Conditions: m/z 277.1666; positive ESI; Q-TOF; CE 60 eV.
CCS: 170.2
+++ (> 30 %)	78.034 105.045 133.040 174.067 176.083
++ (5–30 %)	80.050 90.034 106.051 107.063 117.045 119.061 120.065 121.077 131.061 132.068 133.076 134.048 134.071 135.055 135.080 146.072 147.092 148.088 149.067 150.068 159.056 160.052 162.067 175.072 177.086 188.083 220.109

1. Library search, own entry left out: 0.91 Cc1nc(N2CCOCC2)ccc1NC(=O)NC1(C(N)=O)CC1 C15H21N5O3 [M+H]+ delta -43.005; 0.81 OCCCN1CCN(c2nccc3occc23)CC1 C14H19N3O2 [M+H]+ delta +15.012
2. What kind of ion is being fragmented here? [M+H]+
3. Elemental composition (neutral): C14H20N4O2
4. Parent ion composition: C14H21N4O2+
5. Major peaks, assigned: 176.083 C9H10N3O+, 174.067 C9H8N3O+, 162.067 C8H8N3O+, 148.088 C8H10N3+, 134.048 C7H6N2O+, 133.040 C7H5N2O+, 105.045 C6H5N2+, 90.034 C6H4N+
6. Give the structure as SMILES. Cc1nc(N2CCOCC2)ccc1NC(=O)C1(N)CC1
